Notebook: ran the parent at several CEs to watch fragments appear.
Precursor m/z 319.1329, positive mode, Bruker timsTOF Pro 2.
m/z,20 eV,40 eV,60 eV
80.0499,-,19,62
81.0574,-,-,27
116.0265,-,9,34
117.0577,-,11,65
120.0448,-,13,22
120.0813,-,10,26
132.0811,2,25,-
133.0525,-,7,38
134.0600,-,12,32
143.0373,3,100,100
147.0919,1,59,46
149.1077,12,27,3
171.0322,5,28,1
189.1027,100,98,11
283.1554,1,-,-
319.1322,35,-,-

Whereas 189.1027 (C11H13N2O+) is the most intense fragment under gentle conditions, 143.0373 (C6H8ClN2+) prevails under harsh ones.
adduct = [M+H]+
fragments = 189.1027 C11H13N2O+; 171.0322 C7H8ClN2O+; 149.1077 C9H13N2+; 147.0919 C9H11N2+; 143.0373 C6H8ClN2+; 132.0811 C9H10N+; 120.0813 C8H10N+; 120.0448 C7H6NO+
formula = C16H19ClN4O
smiles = C1CCN(C(=O)Cn2nc(C)c(Cl)c2C)C1c1ccccn1
